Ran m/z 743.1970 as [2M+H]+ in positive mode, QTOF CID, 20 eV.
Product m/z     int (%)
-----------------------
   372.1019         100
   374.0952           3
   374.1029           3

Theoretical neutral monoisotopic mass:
371.0940
Which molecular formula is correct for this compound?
C18H17N3O4S
